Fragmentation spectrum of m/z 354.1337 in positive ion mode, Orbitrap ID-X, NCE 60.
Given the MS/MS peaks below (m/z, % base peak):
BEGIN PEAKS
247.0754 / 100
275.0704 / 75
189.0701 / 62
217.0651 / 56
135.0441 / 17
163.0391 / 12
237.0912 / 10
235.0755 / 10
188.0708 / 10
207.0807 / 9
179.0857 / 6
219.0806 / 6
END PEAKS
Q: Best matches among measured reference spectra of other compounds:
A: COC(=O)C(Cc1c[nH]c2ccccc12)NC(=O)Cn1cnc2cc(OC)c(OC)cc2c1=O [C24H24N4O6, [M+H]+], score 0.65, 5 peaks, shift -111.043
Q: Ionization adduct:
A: [M+H]+
Q: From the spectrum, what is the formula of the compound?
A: C20H19NO5
Q: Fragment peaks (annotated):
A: 275.0704 C18H11O3+; 247.0754 C17H11O2+; 217.0651 C16H9O+; 163.0391 C9H7O3+; 135.0441 C8H7O2+
Q: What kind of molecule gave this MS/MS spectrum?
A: Benzophenanthridine alkaloids / Hexahydrobenzophenanthridine alkaloids
Q: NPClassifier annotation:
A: Alkaloids; Tyrosine alkaloids
Q: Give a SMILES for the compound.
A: c1c2c(cc3c1OCO3)C1C(c3ccc4c(c3CN1C)OCO4)C(O)C2
Q: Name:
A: Chelidonine
